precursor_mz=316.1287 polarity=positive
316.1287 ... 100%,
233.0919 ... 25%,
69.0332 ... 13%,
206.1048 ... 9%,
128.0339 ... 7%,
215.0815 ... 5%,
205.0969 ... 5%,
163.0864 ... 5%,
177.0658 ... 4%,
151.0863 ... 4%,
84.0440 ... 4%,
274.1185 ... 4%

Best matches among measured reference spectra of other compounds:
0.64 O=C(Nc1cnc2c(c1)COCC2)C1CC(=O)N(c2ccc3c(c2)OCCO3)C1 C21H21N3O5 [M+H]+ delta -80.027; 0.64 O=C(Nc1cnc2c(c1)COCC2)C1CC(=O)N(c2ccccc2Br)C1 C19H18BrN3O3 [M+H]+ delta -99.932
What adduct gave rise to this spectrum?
[M+H]+
Which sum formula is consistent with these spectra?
C16H17N3O4
Which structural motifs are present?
amide, lactam, methoxy, benzene ring
Write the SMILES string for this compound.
COc1cc(NC(=O)c2cc(C)on2)ccc1N1CCCC1=O
Which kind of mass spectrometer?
Orbitrap ID-X
Which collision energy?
merged NCE 20/45/60
